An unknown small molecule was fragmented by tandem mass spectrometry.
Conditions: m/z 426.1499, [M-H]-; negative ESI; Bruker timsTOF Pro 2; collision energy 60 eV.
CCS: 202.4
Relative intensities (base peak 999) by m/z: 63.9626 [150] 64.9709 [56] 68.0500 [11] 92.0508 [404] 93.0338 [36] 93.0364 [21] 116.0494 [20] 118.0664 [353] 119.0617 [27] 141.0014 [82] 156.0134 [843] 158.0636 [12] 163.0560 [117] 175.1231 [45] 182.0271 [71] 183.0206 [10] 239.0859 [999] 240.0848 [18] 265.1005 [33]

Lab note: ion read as [M-H]-, so M = 426.1499 + 1.0073 = 427.1572 Da.
formula_candidates=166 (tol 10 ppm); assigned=C22H25N3O4S; error=+1.4 ppm; rdbe=12
Top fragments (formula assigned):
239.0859 C11H15N2O2S-, loss of C11H9NO2
156.0134 C6H6NO2S-, loss of C16H18N2O2
118.0664 C8H8N-, loss of C14H16N2O4S
92.0508 C6H6N-, loss of C16H18N2O4S
63.9626 O2S-, loss of C22H24N3O2
The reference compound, O=C1CC(N2CCC(NS(=O)(=O)c3ccccc3)CC2)C(=O)N1Cc1ccccc1, has the formula C22H25N3O4S.
Can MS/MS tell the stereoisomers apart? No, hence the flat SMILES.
